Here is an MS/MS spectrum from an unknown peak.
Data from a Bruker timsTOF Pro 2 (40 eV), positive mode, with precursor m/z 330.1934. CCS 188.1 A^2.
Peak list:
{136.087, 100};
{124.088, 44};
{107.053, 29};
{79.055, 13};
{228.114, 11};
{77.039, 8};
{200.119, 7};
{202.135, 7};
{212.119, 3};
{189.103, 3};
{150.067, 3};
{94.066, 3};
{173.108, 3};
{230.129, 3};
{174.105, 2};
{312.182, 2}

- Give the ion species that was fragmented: [M+H]+
- Molecular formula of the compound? C17H23N5O2
- Elucidated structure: Cc1nc(NCC2CC(c3nc(C4CC4)no3)CC2O)ncc1C
